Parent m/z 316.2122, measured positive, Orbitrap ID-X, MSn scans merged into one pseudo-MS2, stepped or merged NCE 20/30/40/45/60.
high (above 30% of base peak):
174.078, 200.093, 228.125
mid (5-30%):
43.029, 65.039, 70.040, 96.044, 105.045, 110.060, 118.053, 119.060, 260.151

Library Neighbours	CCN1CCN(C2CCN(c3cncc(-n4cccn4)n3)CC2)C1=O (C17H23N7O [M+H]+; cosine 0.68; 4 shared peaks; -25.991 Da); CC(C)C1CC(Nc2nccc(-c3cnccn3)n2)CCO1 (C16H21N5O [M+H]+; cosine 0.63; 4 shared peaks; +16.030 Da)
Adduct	[M+H]+
Formula	C17H25N5O
Fragments	228.125 C12H14N5+; 200.093 C10H10N5+; 174.078 C8H8N5+
Smiles	n1nc(N2CCC(OC)CC2)n(CC(C)C)c1-c1ccccn1
